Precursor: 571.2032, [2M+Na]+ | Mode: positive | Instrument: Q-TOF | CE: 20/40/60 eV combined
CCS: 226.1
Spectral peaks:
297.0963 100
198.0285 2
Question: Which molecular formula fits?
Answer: C13H14N4O3
Question: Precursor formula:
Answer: C26H28N8NaO6+
Question: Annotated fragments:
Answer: 297.0963 C13H14N4NaO3+
Question: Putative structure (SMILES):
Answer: O=C(c1cc(Cn2cccn2)on1)N1CCC12COC2
Question: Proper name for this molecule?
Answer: 1-{5-[(1H-pyrazol-1-yl)methyl]-1,2-oxazole-3-carbonyl}-6-oxa-1-azaspiro[3.3]heptane
